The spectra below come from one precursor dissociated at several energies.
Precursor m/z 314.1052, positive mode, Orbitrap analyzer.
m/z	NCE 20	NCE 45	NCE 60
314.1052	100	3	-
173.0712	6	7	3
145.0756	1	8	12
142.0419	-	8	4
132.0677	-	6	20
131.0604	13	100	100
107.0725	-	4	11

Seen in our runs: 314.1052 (C17H17ClN3O+) tops the low-energy scan, 131.0604 (C8H7N2+) tops the high-energy scan.
- Adduct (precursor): [M+H]+
- Assign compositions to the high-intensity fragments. 145.0756 C9H9N2+, 132.0677 C8H8N2+, 131.0604 C8H7N2+, 107.0725 C7H9N+
- From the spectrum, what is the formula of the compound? C17H16ClN3O
- What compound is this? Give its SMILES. Cc1ccc(NC(=O)CCc2ccc3nc[nH]c3c2)cc1Cl
- What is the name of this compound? 3-(1H-1,3-BENZODIAZOL-5-YL)-N-(3-CHLORO-4-METHYLPHENYL)PROPANAMIDE
